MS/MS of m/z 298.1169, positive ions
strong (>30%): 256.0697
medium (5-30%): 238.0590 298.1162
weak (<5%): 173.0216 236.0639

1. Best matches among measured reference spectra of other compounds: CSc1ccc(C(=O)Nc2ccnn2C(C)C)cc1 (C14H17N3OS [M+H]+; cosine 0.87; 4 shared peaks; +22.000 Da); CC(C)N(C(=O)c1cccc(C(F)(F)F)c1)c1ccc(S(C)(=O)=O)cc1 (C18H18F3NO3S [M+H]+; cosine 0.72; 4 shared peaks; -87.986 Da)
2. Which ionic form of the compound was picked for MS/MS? [M+H]+
3. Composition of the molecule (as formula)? C14H14F3N3O
4. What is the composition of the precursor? C14H15F3N3O+
5. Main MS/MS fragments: 256.0697 C11H9F3N3O+; 238.0590 C11H7F3N3+
6. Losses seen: C3H6 (propene) to 256.0697
7. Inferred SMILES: CC(C)n1nccc1NC(=O)c1cccc(C(F)(F)F)c1
8. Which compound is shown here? N-[1-(propan-2-yl)-1H-pyrazol-5-yl]-3-(trifluoromethyl)benzamide
9. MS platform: Bruker timsTOF Pro 2
10. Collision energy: 20 eV
11. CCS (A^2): 168.9
